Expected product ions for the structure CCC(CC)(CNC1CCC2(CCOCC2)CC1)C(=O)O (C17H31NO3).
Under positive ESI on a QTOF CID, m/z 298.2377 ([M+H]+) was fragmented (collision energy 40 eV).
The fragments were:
# s [over 30%]
182.1543	109.1017	93.0702	107.0860	100.1126	79.0549	135.1175
# m [5 to 30%]
81.0704	67.0548	71.0861	99.0809	77.0391	91.0548	153.1280	151.1121	95.0859	83.0862	298.2381
# w [up to 5%]
128.1077	105.0704
